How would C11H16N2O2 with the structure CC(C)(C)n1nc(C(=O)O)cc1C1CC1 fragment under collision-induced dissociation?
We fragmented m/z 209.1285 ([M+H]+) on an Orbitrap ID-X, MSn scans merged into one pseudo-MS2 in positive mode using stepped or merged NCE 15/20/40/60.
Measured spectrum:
[51.023, 11]|[53.002, 22]|[53.038, 29]|[57.070, 10]|[67.029, 4]|[77.038, 24]|[79.054, 4]|[95.049, 39]|[105.045, 6]|[135.055, 81]|[153.066, 100]|[209.129, 5]
